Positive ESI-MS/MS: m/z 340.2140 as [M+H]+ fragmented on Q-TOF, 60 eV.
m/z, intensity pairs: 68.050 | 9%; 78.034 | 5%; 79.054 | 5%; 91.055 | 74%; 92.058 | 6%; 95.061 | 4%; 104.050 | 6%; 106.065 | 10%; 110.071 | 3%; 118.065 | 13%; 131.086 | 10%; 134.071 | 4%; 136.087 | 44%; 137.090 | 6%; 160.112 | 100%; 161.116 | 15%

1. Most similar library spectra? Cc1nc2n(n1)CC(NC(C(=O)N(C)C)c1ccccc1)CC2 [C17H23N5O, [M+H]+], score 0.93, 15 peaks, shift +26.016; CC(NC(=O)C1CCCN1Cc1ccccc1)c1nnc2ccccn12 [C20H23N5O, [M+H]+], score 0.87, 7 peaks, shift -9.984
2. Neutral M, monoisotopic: 339.2059
3. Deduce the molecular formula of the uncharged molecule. C19H25N5O
4. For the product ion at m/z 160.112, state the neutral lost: C8H12N4O
5. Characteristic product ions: 91.055 = benzyl/tropylium
6. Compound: 2-({2-methyl-5H,6H,7H,8H-[1,2,4]triazolo[1,5-a]pyridin-6-yl}amino)-2-phenyl-1-(pyrrolidin-1-yl)ethan-1-one
7. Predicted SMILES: c1cccc(C(NC2CCc3nc(C)nn3C2)C(=O)N2CCCC2)c1
